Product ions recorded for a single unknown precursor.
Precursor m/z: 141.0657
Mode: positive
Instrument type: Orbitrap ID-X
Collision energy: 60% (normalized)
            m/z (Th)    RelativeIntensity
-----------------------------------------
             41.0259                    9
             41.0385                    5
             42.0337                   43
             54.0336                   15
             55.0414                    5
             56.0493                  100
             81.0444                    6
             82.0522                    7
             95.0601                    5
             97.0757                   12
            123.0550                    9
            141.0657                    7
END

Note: [M+H]+ assumed; M = 141.0657 - 1.0073 = 140.0584 Da.
C6H8N2O2 (-1.1 ppm, RDBE 4) is the single formula within the 5 ppm limit.
Consistent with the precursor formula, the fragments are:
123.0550 C6H7N2O+, loss of water (H2O)
97.0757 C5H9N2+, loss of carbon dioxide (CO2)
95.0601 C5H7N2+, loss of formic acid (or H2O + CO) (CH2O2)
82.0522 C4H6N2+, loss of C2H3O2
81.0444 C4H5N2+, loss of C2H4O2
Solution: 1,5-Dimethyl-1H-pyrazole-4-carboxylic acid (C6H8N2O2), SMILES Cc1c(C(=O)O)cnn1C.
